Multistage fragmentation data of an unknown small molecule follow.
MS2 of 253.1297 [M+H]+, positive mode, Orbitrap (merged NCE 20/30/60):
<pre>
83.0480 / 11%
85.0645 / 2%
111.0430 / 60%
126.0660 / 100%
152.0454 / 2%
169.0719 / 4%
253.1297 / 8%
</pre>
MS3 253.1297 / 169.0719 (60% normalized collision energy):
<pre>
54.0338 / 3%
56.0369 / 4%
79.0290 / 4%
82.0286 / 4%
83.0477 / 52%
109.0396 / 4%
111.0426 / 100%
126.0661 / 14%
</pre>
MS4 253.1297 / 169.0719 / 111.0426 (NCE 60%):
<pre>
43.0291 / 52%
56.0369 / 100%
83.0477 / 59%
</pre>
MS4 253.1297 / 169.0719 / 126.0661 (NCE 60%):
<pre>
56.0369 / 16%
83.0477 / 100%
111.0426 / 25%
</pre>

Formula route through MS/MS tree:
C11H17N4O3+, minus C5H8O gives C6H9N4O2+, minus C2H4NO gives C4H5N3O+
C11H17N4O3+, minus C5H8O gives C6H9N4O2+, minus CHNO gives C5H8N3O+
FORMULA	C11H16N4O3
SMILES	COc1cncnc1NC(=O)NC1(C)CCOC1
